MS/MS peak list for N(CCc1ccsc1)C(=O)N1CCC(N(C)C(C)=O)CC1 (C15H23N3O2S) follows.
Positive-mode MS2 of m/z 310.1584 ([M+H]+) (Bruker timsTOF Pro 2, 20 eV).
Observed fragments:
[74.0595,3%]  [84.0804,19%]  [113.0715,2%]  [141.1027,77%]  [157.1341,61%]  [183.1134,100%]
[237.1059,6%]  [268.1473,5%]  [310.1590,31%]
CCS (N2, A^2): 168.3
